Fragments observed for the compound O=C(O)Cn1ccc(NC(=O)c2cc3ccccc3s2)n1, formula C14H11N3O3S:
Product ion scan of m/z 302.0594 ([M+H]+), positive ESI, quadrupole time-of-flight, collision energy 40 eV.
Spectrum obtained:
# tall (30-100%)
122.0354 [C5H4N3O+] 161.0063 [C9H5OS+]
# medium (5-30%)
133.0111 [C8H5S+] 135.0267 [C8H7S+] 284.0495 [C14H10N3O2S+]
# short (0-5%)
81.0459 [C4H5N2+] 89.0391 91.0548 147.0266 160.0220 [C9H6NS+]
